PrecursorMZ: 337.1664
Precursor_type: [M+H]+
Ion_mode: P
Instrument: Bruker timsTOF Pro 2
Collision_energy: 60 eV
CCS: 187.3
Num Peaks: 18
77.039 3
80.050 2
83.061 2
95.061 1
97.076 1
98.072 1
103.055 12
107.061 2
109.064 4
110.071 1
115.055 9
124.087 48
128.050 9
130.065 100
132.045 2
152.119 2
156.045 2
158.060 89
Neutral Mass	336.1586
Precursor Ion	C19H21N4O2+
Fragments	158.060 C10H8NO+, 130.065 C9H8N+, 124.087 C6H10N3+
Diagnostic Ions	77.039 = phenyl
Formula	C19H20N4O2
Rdbe	12
Groups	amide; benzene ring; pyridine; pyrazole
Smiles	Cn1nc(C2CCC2)cc1NC(=O)Cc1cc2ccccc2[nH]c1=O
Name	N-(3-cyclobutyl-1-methyl-1H-pyrazol-5-yl)-2-(2-oxo-1,2-dihydroquinolin-3-yl)acetamide
